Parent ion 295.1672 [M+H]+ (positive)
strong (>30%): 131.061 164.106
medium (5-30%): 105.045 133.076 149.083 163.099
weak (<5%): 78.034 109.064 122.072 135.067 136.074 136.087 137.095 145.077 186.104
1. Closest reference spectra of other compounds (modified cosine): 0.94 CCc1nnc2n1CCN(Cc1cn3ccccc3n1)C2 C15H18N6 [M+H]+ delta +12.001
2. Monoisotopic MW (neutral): 294.1593
3. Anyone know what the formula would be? C16H18N6
4. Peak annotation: 164.106 C8H12N4+; 163.099 C8H11N4+; 133.076 C8H9N2+; 131.061 C8H7N2+; 105.045 C6H5N2+
5. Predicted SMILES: c1ccn2cc(CN3CCn4c(nnc4C4CC4)C3)nc2c1
6. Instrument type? Bruker timsTOF Pro 2
7. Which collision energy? 40 eV
8. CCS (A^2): 163.2
